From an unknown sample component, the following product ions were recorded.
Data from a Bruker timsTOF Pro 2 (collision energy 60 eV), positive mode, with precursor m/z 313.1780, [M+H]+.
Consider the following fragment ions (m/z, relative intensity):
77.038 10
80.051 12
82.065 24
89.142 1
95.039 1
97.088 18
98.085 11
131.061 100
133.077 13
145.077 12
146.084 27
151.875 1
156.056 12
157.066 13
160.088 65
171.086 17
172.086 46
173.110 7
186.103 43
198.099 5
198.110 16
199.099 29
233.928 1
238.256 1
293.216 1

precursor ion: C16H21N6O+
formula: C16H20N6O
groups: tertiary amine; aniline nitrogen; nitrile; pyridine; piperazine
smiles: Cc1cc(C)c(C#N)c(N2CCN(C)C(c3nc(C)no3)C2)n1
